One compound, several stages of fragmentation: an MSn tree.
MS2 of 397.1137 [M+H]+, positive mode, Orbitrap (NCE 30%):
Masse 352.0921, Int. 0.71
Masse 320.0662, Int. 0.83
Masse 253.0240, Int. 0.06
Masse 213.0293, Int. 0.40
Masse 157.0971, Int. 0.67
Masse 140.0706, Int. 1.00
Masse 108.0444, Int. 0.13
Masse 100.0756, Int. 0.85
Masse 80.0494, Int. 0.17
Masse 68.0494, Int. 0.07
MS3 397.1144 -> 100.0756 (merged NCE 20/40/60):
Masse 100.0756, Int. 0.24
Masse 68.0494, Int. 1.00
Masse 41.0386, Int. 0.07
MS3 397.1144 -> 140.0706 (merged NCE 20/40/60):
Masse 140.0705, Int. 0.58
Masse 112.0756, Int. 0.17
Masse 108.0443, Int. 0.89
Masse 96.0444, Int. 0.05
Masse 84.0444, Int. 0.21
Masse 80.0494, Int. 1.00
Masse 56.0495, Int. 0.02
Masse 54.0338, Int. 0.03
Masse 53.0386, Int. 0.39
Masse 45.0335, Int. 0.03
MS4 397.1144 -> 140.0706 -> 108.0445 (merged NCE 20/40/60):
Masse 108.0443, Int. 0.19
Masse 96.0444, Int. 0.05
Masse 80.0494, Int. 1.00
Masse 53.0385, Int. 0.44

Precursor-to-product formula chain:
C17H19F2N4O3S+ -(C12H9F2N3O2S)-> C5H10NO+
C17H19F2N4O3S+ -(C10H9F2N3OS)-> C7H10NO2+ -(CH4O)-> C6H6NO+
1. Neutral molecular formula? C17H18F2N4O3S
2. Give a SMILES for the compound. C(N)(=O)C1CC(OC)CN1CC(=O)Nc1nc(-c2ccc(F)c(F)c2)cs1
